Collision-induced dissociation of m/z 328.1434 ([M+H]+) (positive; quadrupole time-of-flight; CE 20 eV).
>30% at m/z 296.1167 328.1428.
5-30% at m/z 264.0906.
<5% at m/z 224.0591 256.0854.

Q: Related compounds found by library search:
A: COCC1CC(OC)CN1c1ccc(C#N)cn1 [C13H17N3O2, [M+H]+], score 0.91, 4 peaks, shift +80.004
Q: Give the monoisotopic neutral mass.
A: 327.1350
Q: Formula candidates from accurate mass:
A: C15H22ClN3O3 (+3.5 ppm), C13H18FN5O4 (+5.6 ppm), C9H23ClN7O2P (+6.7 ppm); 43 CHNOPSFCl formulas within 10 ppm
Q: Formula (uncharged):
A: C15H22ClN3O3
Q: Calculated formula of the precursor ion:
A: C15H23ClN3O3+
Q: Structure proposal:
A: COCC1CC(OC)CN1c1ncc(C(=O)N(C)C)cc1Cl
